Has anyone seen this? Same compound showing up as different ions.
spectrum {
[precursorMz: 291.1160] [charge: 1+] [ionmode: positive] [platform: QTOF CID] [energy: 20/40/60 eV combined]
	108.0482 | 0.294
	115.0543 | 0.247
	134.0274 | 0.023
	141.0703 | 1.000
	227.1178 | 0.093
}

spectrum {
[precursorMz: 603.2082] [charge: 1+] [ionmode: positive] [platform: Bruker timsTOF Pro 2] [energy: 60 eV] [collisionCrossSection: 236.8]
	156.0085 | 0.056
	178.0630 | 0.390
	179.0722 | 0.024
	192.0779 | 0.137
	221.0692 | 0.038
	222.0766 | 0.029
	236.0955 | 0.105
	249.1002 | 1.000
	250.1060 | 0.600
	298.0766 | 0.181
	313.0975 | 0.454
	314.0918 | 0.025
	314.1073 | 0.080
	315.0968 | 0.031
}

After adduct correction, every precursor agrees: 290.1087 from 291.1160 as [M+H]+, 290.1095 from 603.2082 as [2M+Na]+.
Q: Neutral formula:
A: C15H18N2O2S
Q: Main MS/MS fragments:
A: from the [M+H]+ precursor, 227.1178 C14H15N2O+, 141.0703 C11H9+, 108.0482 C3H10NOS+
Q: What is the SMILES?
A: CS(=O)CCNC(=O)NCc1ccc2ccccc2c1
